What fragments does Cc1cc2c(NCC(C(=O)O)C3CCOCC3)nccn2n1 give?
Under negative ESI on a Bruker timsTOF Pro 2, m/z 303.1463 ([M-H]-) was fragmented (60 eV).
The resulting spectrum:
m/z 147.0676; y 100 / m/z 145.0508; y 8 / m/z 132.0443; y 89
m/z 120.0562; y 16 / m/z 118.0408; y 28 / m/z 107.0494; y 10
m/z 106.0410; y 8 / m/z 105.0456; y 5 / m/z 105.0331; y 29
m/z 92.0256; y 31 / m/z 91.0305; y 6 / m/z 81.0342; y 6
